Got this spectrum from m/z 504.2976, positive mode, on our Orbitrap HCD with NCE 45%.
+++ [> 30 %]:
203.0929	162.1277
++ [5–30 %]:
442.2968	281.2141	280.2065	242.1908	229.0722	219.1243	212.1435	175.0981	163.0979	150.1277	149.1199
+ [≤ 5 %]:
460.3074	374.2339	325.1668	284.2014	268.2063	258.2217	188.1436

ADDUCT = [M+H]+
CANDIDATE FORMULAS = C22H43ClN7O2P (-0.2 ppm), C29H37N5O3 (+1.4 ppm), C17H41N7O10 (-2.3 ppm), C27H34FN9 (-3.6 ppm), C21H42ClN9OS (-3.6 ppm); 67 CHNOPSFCl formulas within 5 ppm
FORMULA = C29H37N5O3
PRECURSOR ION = C29H38N5O3+
RDBE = 14
CLASS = Organoheterocyclic compounds / Triazolopyrimidines
NAME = Filibuvir
SMILES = c12nc(C)cc(C)n1nc(CC1=C(O)CC(CCc3cc(CC)nc(CC)c3)(C3CCCC3)OC1=O)n2
